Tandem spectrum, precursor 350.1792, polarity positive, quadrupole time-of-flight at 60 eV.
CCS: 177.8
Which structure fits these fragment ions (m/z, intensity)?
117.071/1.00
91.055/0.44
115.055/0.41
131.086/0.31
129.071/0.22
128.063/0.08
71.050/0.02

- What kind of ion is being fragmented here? [M+H]+
- What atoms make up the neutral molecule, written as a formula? C19H27NO3S
- Top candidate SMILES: c12ccccc1C(CNC(=O)C1(S(C)(=O)=O)CCC1)CC2C(C)C
